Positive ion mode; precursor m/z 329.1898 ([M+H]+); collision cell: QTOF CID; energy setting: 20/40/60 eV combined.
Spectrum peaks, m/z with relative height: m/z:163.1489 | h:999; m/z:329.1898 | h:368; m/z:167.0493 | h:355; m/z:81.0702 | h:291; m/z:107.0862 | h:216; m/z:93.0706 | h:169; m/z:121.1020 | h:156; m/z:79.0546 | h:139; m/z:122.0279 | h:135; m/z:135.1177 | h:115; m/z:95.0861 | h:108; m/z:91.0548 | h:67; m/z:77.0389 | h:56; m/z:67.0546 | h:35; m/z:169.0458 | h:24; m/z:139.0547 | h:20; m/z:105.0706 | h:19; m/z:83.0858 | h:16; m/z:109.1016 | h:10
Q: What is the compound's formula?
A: C16H28N2O3S
Q: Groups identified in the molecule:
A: amide; sulfonamide
Q: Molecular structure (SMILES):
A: C(=O)(NC(C)C12CC3CC(CC(C3)C1)C2)C(C)NS(C)(=O)=O
Q: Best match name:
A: N-[1-(adamantan-1-yl)ethyl]-2-methanesulfonamidopropanamide
